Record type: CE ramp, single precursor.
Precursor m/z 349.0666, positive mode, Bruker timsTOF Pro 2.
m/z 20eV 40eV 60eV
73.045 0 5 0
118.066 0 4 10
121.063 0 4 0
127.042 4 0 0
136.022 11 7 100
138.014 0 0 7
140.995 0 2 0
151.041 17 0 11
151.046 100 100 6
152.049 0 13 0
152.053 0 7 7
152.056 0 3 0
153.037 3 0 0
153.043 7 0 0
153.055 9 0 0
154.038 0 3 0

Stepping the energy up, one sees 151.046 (C8H9NS+) lose its lead to 136.022 (C7H6NS+).
Precursor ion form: [M+H]+
Neutral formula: C16H16N2O3S2
Putative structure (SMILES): CC(=O)Nc1ccc(S(=O)(=O)N2CCSc3ccccc32)cc1
